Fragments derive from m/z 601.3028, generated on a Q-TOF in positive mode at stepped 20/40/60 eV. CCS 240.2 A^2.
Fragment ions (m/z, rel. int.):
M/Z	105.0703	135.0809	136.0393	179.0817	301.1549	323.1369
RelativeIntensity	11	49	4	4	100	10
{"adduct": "[2M+H]+", "formula": "C17H20N2O3", "rdbe": "9", "smiles": "COc1ccc(C)cc1CN(C)C(=O)c1ccn(C)c(=O)c1"}
